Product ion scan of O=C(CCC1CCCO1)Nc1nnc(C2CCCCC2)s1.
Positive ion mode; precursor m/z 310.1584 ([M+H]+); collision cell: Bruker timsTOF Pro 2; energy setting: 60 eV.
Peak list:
| m/z | rel. int. |
|---|---|
| 75.001 | 27 |
| 79.055 | 15 |
| 81.070 | 23 |
| 83.086 | 12 |
| 85.029 | 28 |
| 85.051 | 100 |
| 91.055 | 33 |
| 102.012 | 15 |
| 128.062 | 10 |
| 129.070 | 12 |
| 142.069 | 8 |
| 184.090 | 44 |
Collision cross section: 175.6
